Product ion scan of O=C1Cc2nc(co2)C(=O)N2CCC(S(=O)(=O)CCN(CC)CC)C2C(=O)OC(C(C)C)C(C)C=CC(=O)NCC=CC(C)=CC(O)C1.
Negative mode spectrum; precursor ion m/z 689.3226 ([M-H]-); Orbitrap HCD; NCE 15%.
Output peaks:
MZ: [164.0390, 164.0743, 219.0767, 245.0558, 263.0663, 278.1734, 524.2400]
height: [3, 68, 5, 46, 19, 4, 100]
